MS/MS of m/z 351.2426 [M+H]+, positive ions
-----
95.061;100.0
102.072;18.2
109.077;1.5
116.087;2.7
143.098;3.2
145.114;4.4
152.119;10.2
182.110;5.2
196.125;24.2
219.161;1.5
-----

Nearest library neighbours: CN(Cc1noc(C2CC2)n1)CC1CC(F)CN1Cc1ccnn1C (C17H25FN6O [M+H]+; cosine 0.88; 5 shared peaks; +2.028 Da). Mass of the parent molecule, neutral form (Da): 350.2343. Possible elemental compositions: C16H27FN8 (+3.0 ppm), C17H35ClN2O3 (+4.9 ppm), C16H35N2O4P (+5.4 ppm), C17H32F2N2O3 (-7.9 ppm), C11H30N10OS (+8.1 ppm); 17 CHNOPSFCl formulas within 10 ppm. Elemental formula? C16H27FN8. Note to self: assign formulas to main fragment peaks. 196.125 C10H15FN3+; 102.072 C5H9FN+; 95.061 C5H7N2+. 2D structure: n1(CCC)nnnc1CN(C)CC1CC(F)CN1Cc1ccnn1C. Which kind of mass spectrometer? Bruker timsTOF Pro 2. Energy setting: 40 eV. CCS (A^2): 179.7.
